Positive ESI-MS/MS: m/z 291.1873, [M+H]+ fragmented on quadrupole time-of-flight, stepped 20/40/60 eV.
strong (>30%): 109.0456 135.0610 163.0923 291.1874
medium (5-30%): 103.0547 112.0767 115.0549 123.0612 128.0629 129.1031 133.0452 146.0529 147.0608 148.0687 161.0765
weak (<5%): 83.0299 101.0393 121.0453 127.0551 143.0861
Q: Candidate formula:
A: C17H23FN2O
Q: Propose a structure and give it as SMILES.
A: CC1(c2ccc(F)cc2)CC(NCCC2CCC(=O)N2)C1
